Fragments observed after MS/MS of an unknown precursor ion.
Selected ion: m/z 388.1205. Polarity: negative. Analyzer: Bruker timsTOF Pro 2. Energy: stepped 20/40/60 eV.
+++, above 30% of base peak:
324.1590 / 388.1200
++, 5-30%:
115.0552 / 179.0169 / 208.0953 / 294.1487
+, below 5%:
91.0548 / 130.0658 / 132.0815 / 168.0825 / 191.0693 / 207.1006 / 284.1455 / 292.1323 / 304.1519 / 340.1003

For [M-H]- the neutral molecule weighs 388.1205 + 1.0073 = 389.1278.
Accurate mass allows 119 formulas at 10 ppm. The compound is C18H22F3NO3S (+1.4 ppm, 7 rings plus double bonds).
Which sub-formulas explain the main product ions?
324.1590 C18H21F3NO-, loss of sulfur dioxide (O2S)
294.1487 C17H19F3N-, loss of CH2O3S
208.0953 C9H13F3NO-, loss of C9H8O2S
207.1006 C10H14F3O-, loss of C8H7NO2S
191.0693 C9H10F3O-, loss of C9H11NO2S
179.0169 C9H7O2S-, loss of C9H14F3NO
168.0825 C9H11FNO-, loss of C9H10F2O2S
115.0552 C9H7-, loss of C9H14F3NO3S
Explained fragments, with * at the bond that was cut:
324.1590 *Cc1ccccc1C(C*)NC(=O)CC1CCC(C(F)(F)F)CC1
208.0953 *NC(=O)CC1CCC(C(F)(F)F)CC1
191.0693 *C(=O)CC1CCC(C(F)(F)F)CC1
179.0169 *C1CS(=O)(=O)Cc2ccccc21
Verdict: N-(2,2-dioxo-3,4-dihydro-1H-2lambda6-benzothiopyran-4-yl)-2-[4-(trifluoromethyl)cyclohexyl]acetamide, formula C18H22F3NO3S, SMILES O=C(CC1CCC(C(F)(F)F)CC1)NC1CS(=O)(=O)Cc2ccccc21.
